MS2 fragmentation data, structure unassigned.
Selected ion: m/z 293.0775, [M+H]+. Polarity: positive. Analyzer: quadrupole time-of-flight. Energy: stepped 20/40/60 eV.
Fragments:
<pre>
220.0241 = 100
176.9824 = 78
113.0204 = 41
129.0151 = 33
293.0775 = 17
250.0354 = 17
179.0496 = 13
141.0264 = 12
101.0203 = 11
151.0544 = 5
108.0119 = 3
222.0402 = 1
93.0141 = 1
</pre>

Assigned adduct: [M+H]+. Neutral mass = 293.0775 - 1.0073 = 292.0702 Da.
Formula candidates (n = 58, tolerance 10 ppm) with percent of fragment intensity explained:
C11H14F2N2O3S +3.1 ppm, 100%
C7H13FN8S2 +4.7 ppm, 97%
C8H13ClN6O4 +5.3 ppm, 93%
On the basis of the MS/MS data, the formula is C11H14F2N2O3S (+3.1 ppm; 5 rings and double bonds).
Product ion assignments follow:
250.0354 C9H10F2NO3S+, loss of C2H5N
220.0241 C8H8F2NO2S+, loss of C3H7NO
176.9824 C6H3F2O2S+, loss of C5H12N2O
151.0544 C4H11N2O2S+, loss of C7H4F2O
113.0204 C6H3F2+, loss of C5H12N2O3S
These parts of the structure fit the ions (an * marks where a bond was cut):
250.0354 *C(=O)CN(C)S(=O)(=O)c1c(F)cccc1F
220.0241 *CN(C)S(=O)(=O)c1c(F)cccc1F
176.9824 *S(=O)(=O)c1c(F)cccc1F
113.0204 *c1c(F)cccc1F
Identified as CN(C)C(=O)CN(C)S(=O)(=O)c1c(F)cccc1F (molecular formula C11H14F2N2O3S).
